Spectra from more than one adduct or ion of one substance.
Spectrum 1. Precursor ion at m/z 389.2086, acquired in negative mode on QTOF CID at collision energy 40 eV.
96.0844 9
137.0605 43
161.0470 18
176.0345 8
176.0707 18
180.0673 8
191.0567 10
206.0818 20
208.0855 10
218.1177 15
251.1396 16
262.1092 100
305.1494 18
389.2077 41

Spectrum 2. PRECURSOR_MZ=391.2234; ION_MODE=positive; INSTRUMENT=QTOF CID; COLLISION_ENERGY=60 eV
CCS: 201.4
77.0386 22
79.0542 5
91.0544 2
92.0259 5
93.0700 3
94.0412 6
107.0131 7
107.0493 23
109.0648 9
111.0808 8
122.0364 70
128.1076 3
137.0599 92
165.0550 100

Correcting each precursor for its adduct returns 390.2159 from 389.2086 as [M-H]-; 390.2161 from 391.2234 as [M+H]+.
FORMULA: C21H30N2O5
FRAGMENTS: from the [M-H]- precursor, 305.1494 C16H21N2O4-; 262.1092 C14H16NO4-; 206.0818 C11H12NO3-; 176.0707 C10H10NO2-; 137.0605 C8H9O2-
SMILES: C(=O)(NC(C(=O)NC1CC2OCCCC12)C(C)C)c1cc(OC)cc(OC)c1
